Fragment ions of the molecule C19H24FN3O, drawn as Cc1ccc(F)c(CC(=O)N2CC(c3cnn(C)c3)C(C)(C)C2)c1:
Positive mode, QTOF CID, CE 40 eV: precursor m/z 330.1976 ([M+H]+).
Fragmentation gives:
- MAJOR, > 30 %: 95.060 [C5H7N2+], 123.061 [C8H8F+], 151.123 [C9H15N2+]
- MODERATE, 5–30 %: 83.060 [C4H7N2+], 98.097 [C6H12N+], 109.076 [C6H9N2+], 124.088, 125.071, 163.123 [C10H15N2+], 180.150, 330.197 [C19H25FN3O+]
- MINOR, ≤ 5 %: 69.070 [C5H9+]
